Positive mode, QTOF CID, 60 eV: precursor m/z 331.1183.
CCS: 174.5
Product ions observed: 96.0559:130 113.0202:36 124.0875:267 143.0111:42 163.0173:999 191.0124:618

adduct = [M+H]+
formula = C14H14F4N4O
rdbe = 8
name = 2-fluoro-N-[3-(5-methyl-1H-1,2,4-triazol-3-yl)propyl]-3-(trifluoromethyl)benzamide
smiles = Cc1nc(CCCNC(=O)c2cccc(C(F)(F)F)c2F)n[nH]1
